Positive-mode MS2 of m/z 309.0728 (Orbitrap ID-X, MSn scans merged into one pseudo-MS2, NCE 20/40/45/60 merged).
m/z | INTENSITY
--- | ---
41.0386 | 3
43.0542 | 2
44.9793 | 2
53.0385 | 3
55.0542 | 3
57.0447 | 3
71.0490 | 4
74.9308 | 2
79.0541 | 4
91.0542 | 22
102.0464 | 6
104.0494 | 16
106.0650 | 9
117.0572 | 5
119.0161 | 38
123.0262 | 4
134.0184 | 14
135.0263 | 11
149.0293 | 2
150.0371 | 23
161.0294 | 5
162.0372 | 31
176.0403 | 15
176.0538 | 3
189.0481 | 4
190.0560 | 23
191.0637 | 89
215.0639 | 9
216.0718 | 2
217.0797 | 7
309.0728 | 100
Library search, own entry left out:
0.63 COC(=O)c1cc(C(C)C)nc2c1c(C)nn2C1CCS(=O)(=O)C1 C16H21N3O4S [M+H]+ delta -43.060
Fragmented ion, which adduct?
[M+H]+
Possible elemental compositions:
C14H16N2O2S2 (+0.7 ppm), C10H19ClF2O4S (-1.8 ppm), C11H17O8P (-1.9 ppm), C12H21O3PS2 (-4.7 ppm); 39 CHNOPSFCl formulas within 5 ppm
Elemental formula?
C14H16N2O2S2
Formula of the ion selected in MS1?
C14H17N2O2S2+
What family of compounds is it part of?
Organonitrogen compounds / Amines
State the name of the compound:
3-[methyl(4-phenyl(1,3-thiazol-2-yl))amino]thiolane-1,1-dione
Resolved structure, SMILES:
CN(c1nc(-c2ccccc2)cs1)C1CCS(=O)(=O)C1
